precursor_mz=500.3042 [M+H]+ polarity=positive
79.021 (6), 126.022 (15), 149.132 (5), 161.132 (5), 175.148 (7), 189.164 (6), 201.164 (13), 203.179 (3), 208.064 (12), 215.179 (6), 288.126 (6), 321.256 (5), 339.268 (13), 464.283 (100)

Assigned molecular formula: C26H45NO6S
Ion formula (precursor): C26H46NO6S+
Neutral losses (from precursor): H4O2 (two waters) to 464.283
Assign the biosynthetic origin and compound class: Terpenoids > Steroids > Cholane steroids
Which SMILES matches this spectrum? CC(CCC(=O)NCCS(=O)(=O)O)C1CCC2C3C(O)CC4CC(O)CCC4(C)C3CCC12C
Associated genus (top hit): Homo
Instrument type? Orbitrap ID-X
CE: NCE 20%
